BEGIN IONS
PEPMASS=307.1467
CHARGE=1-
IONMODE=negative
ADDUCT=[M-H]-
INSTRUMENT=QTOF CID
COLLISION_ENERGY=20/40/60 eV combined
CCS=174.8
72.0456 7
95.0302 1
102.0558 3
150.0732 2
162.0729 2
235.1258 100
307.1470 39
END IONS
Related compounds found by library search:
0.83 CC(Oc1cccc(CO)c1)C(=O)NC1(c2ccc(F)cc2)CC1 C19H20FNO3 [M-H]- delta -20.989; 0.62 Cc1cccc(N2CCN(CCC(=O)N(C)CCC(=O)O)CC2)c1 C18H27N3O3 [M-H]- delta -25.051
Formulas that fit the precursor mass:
C16H21FN2O3 (+1.2 ppm), C14H23F3N2S (+1.9 ppm), C12H17FN8O (+9.9 ppm); 27 CHNOPSFCl formulas within 10 ppm
Determine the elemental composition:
C16H21FN2O3
MS2 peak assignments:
235.1258 C13H16FN2O-; 72.0456 C3H6NO-
Q: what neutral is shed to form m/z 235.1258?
C3H4O2
Which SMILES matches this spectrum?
C(=O)(O)CCN(C)C(=O)C1CCCN1Cc1ccc(F)cc1
